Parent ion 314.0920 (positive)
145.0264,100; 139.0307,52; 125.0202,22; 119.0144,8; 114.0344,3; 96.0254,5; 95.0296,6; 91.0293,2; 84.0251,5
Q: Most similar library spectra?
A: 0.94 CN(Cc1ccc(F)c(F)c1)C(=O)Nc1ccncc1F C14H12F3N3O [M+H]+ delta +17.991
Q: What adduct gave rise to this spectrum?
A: [M+H]+
Q: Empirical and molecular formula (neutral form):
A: C14H11F4N3O
Q: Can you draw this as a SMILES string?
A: CN(Cc1cc(F)c(F)c(F)c1)C(=O)Nc1ccncc1F
Q: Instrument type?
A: Bruker timsTOF Pro 2
Q: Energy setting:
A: 60 eV
Q: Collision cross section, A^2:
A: 169.8
